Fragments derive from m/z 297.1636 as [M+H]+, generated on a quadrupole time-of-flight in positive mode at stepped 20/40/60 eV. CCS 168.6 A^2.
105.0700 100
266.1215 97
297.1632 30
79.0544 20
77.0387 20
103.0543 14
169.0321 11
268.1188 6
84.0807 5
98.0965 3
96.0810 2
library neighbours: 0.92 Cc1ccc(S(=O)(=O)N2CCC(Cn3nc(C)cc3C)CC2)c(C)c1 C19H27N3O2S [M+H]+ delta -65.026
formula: C15H24N2O2S
smiles: c1(S(=O)(=O)N2CCC(CNC)CC2)ccc(C)cc1C
name: {[1-(2,4-dimethylbenzenesulfonyl)piperidin-4-yl]methyl}(methyl)amine
